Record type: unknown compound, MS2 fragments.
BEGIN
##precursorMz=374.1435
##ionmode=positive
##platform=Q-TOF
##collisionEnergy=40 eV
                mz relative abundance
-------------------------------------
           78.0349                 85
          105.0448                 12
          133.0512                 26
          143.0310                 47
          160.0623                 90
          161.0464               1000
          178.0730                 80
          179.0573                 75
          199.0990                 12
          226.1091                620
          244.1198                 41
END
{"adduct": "[M+H]+", "formula": "C18H17F2N5O2", "groups": "amide, benzene ring, pyridine, aryl fluoride", "smiles": "Cn1nnc2c(C(=O)NC3CCCC3Oc3cc(F)cc(F)c3)ccnc21", "name": "N-[(1S,2R)-2-(3,5-difluorophenoxy)cyclopentyl]-3-methyl-3H-[1,2,3]triazolo[4,5-b]pyridine-7-carboxamide"}
